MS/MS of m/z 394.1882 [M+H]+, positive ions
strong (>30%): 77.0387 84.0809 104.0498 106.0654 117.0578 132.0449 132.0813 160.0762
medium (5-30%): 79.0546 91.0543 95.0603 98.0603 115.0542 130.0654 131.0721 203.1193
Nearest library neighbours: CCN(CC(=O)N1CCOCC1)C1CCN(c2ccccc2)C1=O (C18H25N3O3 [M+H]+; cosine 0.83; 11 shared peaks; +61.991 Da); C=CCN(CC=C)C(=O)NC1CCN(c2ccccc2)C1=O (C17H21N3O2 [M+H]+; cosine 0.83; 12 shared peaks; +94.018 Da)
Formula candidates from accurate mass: C21H23N5O3 (+2.1 ppm), C13H24F5N5O3 (+2.5 ppm), C14H30ClF2N3O5 (-8.3 ppm); 82 CHNOPSFCl formulas within 10 ppm
Formula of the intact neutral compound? C21H23N5O3
Key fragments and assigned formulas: 160.0762 C10H10NO+, 132.0813 C9H10N+, 132.0449 C8H6NO+, 117.0578 C8H7N+, 106.0654 C7H8N+, 104.0498 C7H6N+, 84.0809 C5H10N+, 77.0387 C6H5+
Structure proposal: n1cc(C)cn1Cc1cc(C(=O)N(CC)C2CCN(c3ccccc3)C2=O)no1
Name: N-ethyl-5-[(4-methyl-1H-pyrazol-1-yl)methyl]-N-(2-oxo-1-phenylpyrrolidin-3-yl)-1,2-oxazole-3-carboxamide
Which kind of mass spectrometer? Bruker timsTOF Pro 2
Energy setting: 60 eV
CCS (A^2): 183.2
